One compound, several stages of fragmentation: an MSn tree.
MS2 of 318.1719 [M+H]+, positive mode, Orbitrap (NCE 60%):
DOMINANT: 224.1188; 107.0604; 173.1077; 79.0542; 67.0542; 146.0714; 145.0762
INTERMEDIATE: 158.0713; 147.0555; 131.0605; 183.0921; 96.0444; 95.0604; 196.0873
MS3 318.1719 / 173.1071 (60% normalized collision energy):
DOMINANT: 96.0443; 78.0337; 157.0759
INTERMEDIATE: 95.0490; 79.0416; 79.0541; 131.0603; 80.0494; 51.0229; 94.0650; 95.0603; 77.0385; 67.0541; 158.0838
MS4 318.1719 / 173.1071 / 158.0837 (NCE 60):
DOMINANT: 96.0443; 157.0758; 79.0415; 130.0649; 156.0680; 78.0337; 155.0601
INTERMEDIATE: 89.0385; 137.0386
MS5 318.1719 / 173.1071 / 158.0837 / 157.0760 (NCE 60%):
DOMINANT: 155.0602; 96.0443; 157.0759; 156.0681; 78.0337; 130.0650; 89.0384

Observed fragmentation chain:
C19H20N5+, minus C8H7N3 gives C11H13N2+, minus CH3 gives C10H10N2+, minus H gives C10H9N2+
Question: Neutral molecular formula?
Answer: C19H19N5
Question: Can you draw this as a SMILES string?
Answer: c1nc2ccccc2nc1N1CCC2CN(c3ccccn3)CC21
Question: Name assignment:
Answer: 2-[5-(pyridin-2-yl)-octahydropyrrolo[3,4-b]pyrrol-1-yl]quinoxaline
